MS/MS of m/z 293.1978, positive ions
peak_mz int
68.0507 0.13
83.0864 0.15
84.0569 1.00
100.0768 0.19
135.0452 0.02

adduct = [M+H]+
formula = C15H24N4O2
fragments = 100.0768 C5H10NO+; 84.0569 C3H6N3+; 83.0864 C6H11+
smiles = COC1CC(c2nncn2C)N(C(=O)C2CCCCC2)C1
instrument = Bruker timsTOF Pro 2
collision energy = 60 eV
ccs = 172.9
